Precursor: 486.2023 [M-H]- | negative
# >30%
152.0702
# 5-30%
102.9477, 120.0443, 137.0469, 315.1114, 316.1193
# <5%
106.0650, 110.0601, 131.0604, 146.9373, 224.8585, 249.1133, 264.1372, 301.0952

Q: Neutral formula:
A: C28H29N3O5
Q: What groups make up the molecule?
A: ester; lactam; ketone; methoxy; benzene ring; pyridine
Q: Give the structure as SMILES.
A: COC(=O)c1[nH]c(C)c(C(O)=C2C(=O)C(=O)N(Cc3cccnc3)C2c2ccc(C(C)C)cc2)c1C
Q: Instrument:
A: Orbitrap ID-X
Q: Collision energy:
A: NCE 60
